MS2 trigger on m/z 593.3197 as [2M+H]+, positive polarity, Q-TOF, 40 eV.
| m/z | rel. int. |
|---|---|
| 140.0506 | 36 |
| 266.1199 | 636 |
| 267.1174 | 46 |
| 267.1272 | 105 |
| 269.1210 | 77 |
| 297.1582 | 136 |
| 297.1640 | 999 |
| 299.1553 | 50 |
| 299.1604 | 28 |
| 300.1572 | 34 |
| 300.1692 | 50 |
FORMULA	C15H24N2O2S
FRAGMENTS	266.1199 C14H20NO2S+
RDBE	5
GROUPS	secondary amine, sulfonamide, benzene ring, piperidine
SMILES	CNCC1CCN(S(=O)(=O)c2ccc(C)cc2C)CC1
